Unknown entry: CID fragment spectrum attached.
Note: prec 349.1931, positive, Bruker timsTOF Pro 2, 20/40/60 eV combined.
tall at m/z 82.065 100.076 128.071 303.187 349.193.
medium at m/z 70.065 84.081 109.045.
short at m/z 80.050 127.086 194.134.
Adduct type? [M+H]+. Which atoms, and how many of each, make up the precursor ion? C19H26FN2O3+. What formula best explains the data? C19H25FN2O3. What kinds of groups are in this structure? carboxylic acid, amide, tertiary amine, benzene ring, pyrrolidine, aryl fluoride. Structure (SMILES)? c1cc(C2(CNC(=O)CN3CCCC3C(=O)O)CCCC2)ccc1F.
